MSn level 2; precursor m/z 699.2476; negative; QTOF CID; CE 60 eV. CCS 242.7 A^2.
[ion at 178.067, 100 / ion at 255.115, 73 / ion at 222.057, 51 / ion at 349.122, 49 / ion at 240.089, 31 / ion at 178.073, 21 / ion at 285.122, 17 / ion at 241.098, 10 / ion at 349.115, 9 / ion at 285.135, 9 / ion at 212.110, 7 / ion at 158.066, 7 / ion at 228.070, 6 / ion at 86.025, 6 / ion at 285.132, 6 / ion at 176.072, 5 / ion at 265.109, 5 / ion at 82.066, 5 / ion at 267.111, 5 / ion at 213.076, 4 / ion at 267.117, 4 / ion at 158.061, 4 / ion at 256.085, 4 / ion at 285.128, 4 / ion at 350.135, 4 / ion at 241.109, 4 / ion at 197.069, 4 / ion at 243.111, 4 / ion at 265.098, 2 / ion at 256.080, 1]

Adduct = [2M-H]-
Formula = C17H19FN2O5
Smiles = C1COC(CC(=O)O)CN1C(=O)c1cc(N2CCCC2=O)ccc1F
